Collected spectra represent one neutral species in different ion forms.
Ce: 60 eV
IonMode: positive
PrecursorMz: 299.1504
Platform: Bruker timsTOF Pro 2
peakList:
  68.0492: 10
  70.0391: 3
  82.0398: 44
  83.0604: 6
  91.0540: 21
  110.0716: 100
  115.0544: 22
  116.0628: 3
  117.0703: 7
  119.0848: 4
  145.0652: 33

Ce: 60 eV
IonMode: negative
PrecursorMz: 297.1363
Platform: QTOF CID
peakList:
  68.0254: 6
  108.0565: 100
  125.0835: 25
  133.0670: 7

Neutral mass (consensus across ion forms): 298.1431 from 299.1504 as [M+H]+; 298.1436 from 297.1363 as [M-H]-
{"formula": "C16H18N4O2", "fragments": "from the [M-H]- precursor, 133.0670 C9H9O-; 125.0835 C5H9N4-; 108.0565 C5H6N3-; 68.0254 C2H2N3-", "smiles": "Cc1ccc2occ(CC(=O)NC(C)(C)c3nnc[nH]3)c2c1"}
